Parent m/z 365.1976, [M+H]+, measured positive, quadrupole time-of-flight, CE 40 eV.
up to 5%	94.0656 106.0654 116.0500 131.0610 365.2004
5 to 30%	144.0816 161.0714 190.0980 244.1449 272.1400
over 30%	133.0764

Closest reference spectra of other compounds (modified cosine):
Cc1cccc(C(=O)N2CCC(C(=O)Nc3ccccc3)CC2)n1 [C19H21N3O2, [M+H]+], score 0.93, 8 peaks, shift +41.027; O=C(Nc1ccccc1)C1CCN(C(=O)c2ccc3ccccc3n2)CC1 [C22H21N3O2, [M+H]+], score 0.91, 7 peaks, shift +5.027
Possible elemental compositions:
C21H24N4O2 (+1.1 ppm), C11H25FN10OS (-3.9 ppm), C18H34ClO3P (-8.5 ppm); 50 CHNOPSFCl formulas within 10 ppm
Q: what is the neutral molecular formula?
C21H24N4O2
SMILES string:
N1(C(=O)c2ccc3c(n2)CNCC3)CCC(C(=O)Nc2ccccc2)CC1
